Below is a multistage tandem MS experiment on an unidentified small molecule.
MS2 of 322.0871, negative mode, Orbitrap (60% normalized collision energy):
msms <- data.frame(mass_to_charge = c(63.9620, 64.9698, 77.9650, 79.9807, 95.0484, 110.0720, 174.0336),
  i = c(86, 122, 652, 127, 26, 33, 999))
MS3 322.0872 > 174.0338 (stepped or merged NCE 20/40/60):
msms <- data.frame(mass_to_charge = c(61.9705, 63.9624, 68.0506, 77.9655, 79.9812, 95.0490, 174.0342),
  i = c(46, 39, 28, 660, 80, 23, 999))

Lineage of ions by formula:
C14H16N3O4S- -(C9H8O2)-> C5H8N3O2S-
Q: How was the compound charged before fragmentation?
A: [M-H]-
Q: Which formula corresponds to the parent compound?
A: C14H17N3O4S
Q: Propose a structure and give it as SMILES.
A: Cc1cnn(C)c1S(=O)(=O)NCc1ccccc1CC(=O)O
